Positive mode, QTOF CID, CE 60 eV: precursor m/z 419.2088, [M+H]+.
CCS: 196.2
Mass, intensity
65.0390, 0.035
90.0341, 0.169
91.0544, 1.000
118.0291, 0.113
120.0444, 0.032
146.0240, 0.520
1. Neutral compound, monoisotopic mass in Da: 418.2005
2. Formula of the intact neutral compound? C24H26N4O3
3. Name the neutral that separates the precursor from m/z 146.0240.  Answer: C16H23N3O
4. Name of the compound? (2S,3S)-2-(1-benzyl-1H-pyrazol-4-yl)-N-[4-(dimethylcarbamoyl)phenyl]oxolane-3-carboxamide
5. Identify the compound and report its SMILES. CN(C)C(=O)c1ccc(NC(=O)C2CCOC2c2cnn(Cc3ccccc3)c2)cc1
